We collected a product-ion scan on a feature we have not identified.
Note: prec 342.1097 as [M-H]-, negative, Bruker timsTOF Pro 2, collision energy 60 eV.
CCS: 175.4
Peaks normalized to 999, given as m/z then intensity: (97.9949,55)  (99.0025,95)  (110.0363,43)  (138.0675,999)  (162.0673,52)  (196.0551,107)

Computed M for [M-H]-: 342.1097 + 1.0073 = 343.1170
Accurate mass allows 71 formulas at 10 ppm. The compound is C15H19F2N3O2S (+1.1 ppm, 7 rings plus double bonds).
Main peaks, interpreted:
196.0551 C8H10N3OS-, loss of C7H8F2O
99.0025 C3H3N2S-, loss of C12H15F2NO2
97.9949 C3H2N2S-, loss of C12H16F2NO2
Substructure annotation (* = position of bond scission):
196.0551 *N1CCCC1C(=O)Nc1nccs1
99.0025 *Nc1nccs1
97.9949 *Nc1nccs1
What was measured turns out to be O=C(Nc1nccs1)C1CCCN1C(=O)C1CCC(F)(F)CC1, i.e. C15H19F2N3O2S.
